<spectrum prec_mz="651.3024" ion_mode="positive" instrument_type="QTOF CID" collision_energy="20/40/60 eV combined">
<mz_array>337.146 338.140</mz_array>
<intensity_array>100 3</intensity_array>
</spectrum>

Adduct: [2M+Na]+
Formula: C14H20F2N4O2
Precursor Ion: C28H40F4N8NaO4+
